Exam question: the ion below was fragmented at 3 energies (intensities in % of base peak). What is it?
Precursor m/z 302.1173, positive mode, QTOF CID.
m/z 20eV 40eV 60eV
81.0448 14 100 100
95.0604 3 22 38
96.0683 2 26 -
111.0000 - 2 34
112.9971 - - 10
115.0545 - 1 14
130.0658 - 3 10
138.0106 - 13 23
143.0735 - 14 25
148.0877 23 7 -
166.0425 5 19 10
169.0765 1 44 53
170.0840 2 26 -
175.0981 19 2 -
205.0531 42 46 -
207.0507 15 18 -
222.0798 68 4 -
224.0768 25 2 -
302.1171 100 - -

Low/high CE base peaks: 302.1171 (C15H17ClN5+) / 81.0448 (C4H5N2+).
{"adduct": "[M+H]+", "fragments": "222.0798 C11H13ClN3+, 205.0531 C11H10ClN2+, 175.0981 C9H11N4+, 170.0840 C11H10N2+, 169.0765 C11H9N2+, 111.0000 C6H4Cl+, 96.0683 C5H8N2+, 95.0604 C5H7N2+", "formula": "C15H16ClN5", "smiles": "CCc1c(NCc2cn[nH]c2)cnn1-c1ccccc1Cl"}
